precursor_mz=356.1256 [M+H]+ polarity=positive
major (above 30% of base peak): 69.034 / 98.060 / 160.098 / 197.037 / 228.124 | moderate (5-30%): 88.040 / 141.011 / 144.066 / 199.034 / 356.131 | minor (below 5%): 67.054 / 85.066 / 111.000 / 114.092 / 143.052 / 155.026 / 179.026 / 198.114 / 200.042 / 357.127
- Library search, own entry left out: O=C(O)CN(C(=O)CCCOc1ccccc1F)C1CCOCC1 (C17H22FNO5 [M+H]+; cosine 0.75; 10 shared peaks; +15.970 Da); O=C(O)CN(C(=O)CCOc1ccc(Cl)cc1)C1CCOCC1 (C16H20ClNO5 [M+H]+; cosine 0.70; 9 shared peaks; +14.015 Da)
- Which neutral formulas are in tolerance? C17H22ClNO5 (-0.9 ppm), C13H23FNO7P (-3.6 ppm), C10H19ClF5N5O (-4.2 ppm); 84 CHNOPSFCl formulas within 10 ppm
- So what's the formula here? C17H22ClNO5
- Which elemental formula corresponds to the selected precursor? C17H23ClNO5+
- Assign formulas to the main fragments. 228.124 C11H18NO4+; 197.037 C10H10ClO2+; 160.098 C7H14NO3+; 98.060 C5H8NO+; 69.034 C4H5O+
- Functional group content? carboxylic acid; amide; benzene ring; aryl chloride
- Translate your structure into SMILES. O=C(O)CN(C(=O)CCCOc1ccccc1Cl)C1CCOCC1
- Instrument: Bruker timsTOF Pro 2
- Which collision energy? 20/40/60 eV combined
- CCS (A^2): 182.7
